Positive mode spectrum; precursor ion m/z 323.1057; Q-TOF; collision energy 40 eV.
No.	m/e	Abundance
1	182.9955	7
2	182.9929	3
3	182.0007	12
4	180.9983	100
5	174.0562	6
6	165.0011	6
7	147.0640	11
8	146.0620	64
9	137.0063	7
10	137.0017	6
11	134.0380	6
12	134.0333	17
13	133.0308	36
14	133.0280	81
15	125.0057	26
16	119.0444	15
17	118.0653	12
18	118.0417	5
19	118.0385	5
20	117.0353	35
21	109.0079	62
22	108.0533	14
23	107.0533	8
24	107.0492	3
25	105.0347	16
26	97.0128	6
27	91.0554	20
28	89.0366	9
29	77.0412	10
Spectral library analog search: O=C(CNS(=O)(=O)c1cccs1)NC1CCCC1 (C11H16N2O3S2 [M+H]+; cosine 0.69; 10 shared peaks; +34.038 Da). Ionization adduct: [M+H]+. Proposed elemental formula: C15H18N2O4S. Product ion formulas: 165.0011 C8H5O2S+, 146.0620 C6H12NOS+, 137.0063 C7H5OS+, 137.0017 C2H5N2O3S+, 133.0308 C5H9O2S+, 105.0347 C7H5O+, 91.0554 C7H7+. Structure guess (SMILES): NC(=O)CN(C1CCCC1)S(=O)(=O)c1cc2ccccc2o1.
